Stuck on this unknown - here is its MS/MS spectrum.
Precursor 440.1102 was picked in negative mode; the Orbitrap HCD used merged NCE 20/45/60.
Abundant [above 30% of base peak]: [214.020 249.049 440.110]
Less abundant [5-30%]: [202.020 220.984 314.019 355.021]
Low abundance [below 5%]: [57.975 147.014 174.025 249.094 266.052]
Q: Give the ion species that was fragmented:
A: [M-H]-
Q: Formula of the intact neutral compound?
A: C22H23N3O3S2
Q: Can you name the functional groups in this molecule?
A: amide; sulfone; thioether; benzene ring; piperidine; imidazole
Q: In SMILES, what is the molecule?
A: O=C(CSc1nc(-c2ccccc2)[nH]c1S(=O)(=O)c1ccccc1)N1CCCCC1
